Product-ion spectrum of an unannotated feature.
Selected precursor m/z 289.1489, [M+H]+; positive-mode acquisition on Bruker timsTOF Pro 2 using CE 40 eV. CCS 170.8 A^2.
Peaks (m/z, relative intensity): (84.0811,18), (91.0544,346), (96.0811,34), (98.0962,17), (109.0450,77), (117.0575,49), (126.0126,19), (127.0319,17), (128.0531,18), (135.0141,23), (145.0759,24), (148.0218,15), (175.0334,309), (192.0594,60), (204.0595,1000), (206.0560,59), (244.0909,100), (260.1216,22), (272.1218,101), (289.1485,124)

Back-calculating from [M+H]+, 289.1489 - 1.0073 yields a neutral mass of 288.1416 Da.
Candidates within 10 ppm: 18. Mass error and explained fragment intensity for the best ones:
C15H20N4S +2.6 ppm, 94%
C14H22ClFN2O +4.0 ppm, 78%
C13H22FN2O2P +4.6 ppm, 80%
Most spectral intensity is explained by C15H20N4S; it sits at +2.6 ppm with RDBE 8.
Sub-formulas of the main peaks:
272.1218 C15H18N3S+, loss of ammonia (H3N)
244.0909 C13H14N3S+, loss of C2H7N
204.0595 C10H10N3S+, loss of C5H11N
192.0594 C9H10N3S+, loss of C6H11N
175.0334 C9H7N2S+, loss of C6H14N2
96.0811 C6H10N+, loss of C9H11N3S
91.0544 C7H7+, loss of C8H14N4S; benzyl/tropylium
Bond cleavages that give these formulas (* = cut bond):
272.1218 *CC1(C)CCN(c2nnc(Cc3ccccc3)s2)C1
244.0909 *C1(*)CCN(c2nnc(Cc3ccccc3)s2)C1
175.0334 *c1nnc(Cc2ccccc2)s1
96.0811 *CC1(C)CCN(*)C1
Taken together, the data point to 1-[1-(5-benzyl-1,3,4-thiadiazol-2-yl)-3-methylpyrrolidin-3-yl]methanamine (C15H20N4S; CC1(CN)CCN(c2nnc(Cc3ccccc3)s2)C1).
